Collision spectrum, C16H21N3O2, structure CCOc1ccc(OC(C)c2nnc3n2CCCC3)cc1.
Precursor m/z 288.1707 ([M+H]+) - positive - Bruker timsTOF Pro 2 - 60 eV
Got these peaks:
m/z:150.103, RelativeIntensity:1.00, annotation:C8H12N3+; m/z:108.056, RelativeIntensity:0.08, annotation:C5H6N3+; m/z:109.064, RelativeIntensity:0.06, annotation:C7H9O+; m/z:122.072, RelativeIntensity:0.03, annotation:C6H8N3+; m/z:136.087, RelativeIntensity:0.03, annotation:C7H10N3+; m/z:124.087, RelativeIntensity:0.02, annotation:C6H10N3+; m/z:135.080, RelativeIntensity:0.02, annotation:C9H11O+
Collision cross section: 173.4
